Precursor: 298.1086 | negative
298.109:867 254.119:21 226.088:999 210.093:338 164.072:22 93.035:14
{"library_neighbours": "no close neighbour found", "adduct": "[M-H]-", "neutral_mass": "299.1158", "candidate_formulas": "C17H17NO4 (+0.4 ppm), C12H17F4NO3 (+4.7 ppm), C12H26ClNOS2 (+4.8 ppm); 17 CHNOPSFCl formulas within 5 ppm", "formula": "C17H17NO4", "smiles": "CCOc1ccc(C(=O)NCc2cccc(C(=O)O)c2)cc1", "instrument": "Orbitrap ID-X", "collision_energy": "20% (normalized)"}
